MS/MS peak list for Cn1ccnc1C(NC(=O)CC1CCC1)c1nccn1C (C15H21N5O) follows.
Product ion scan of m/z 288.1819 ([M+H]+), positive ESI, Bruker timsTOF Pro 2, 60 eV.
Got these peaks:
107.061;100
83.060;42 C4H7N2+
110.071;34 C5H8N3+
175.098;32 C9H11N4+
93.045;31 C5H5N2+
159.067;24 C8H7N4+
106.052;24
120.056;21 C6H6N3+
CCS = 167.9
